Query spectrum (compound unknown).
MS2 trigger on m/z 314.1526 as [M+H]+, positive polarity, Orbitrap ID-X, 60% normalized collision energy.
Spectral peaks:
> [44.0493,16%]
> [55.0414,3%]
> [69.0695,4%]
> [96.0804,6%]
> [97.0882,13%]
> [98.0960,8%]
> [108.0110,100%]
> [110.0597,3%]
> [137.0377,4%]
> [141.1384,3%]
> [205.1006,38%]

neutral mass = 313.1460
formula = C14H23N3O3S
rdbe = 5
smiles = Cc1cccnc1OCC1CCN(S(=O)(=O)N(C)C)CC1
